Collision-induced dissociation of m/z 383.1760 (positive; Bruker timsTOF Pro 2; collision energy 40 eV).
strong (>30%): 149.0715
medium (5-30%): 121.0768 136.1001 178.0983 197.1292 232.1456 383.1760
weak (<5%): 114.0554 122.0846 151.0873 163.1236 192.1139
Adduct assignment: [M+H]+
Formula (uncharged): C17H26N4O4S
Any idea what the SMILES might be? CN(C)c1ccc(C(=O)N2CCCC(S(=O)(=O)N3CCOCC3)C2)cn1
